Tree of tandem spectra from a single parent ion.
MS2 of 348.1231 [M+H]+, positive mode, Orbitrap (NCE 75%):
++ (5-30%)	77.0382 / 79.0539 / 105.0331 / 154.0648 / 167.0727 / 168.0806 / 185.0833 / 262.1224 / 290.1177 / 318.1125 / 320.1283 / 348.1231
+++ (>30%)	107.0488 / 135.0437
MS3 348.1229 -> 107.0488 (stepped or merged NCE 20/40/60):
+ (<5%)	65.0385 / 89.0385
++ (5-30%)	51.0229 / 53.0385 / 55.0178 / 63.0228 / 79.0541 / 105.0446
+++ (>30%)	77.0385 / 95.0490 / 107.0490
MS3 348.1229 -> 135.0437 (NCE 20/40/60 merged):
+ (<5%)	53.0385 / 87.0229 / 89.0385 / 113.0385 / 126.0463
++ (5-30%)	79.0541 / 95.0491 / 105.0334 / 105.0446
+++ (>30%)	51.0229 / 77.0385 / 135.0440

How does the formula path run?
C21H18NO4+ -(C14H11NO3)-> C7H7O+
C21H18NO4+ -(C13H11NO2)-> C8H7O2+
Which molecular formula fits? C21H17NO4
Elucidated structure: c1cc2c(cc1Cc1cncc(Cc3ccc4c(c3)OCO4)c1)OCO2
